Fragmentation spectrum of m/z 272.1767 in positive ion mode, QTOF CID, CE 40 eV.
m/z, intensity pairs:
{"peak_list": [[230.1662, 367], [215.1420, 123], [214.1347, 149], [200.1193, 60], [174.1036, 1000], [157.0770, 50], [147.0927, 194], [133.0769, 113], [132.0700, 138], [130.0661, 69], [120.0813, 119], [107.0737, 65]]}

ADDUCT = [M+H]+
FORMULA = C16H21N3O
SMILES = CC(=O)Nc1cc(C(C)(C)C)nn1-c1cccc(C)c1
